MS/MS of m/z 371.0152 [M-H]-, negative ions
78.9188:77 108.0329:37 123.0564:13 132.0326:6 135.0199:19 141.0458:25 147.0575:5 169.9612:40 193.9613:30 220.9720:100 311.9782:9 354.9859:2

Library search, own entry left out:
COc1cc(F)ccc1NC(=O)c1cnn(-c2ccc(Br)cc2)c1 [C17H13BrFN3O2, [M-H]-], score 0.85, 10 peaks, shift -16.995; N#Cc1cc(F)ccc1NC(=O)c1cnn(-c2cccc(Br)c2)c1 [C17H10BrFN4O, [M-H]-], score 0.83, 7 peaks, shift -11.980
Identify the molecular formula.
C16H13BrN4O2
Can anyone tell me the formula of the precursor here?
C16H12BrN4O2-
Fragment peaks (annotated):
220.9720 C9H6BrN2-, 141.0458 C9H5N2-, 135.0199 C6H3N2O2-, 132.0326 C7H4N2O-, 123.0564 C6H7N2O-, 108.0329 C5H4N2O-, 78.9188 Br-
Diagnostic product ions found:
78.9188 = bromide
Enter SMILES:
COc1ncccc1NC(=O)c1cnn(-c2cccc(Br)c2)c1
Instrument:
Bruker timsTOF Pro 2
Which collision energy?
40 eV
CCS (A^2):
184.4
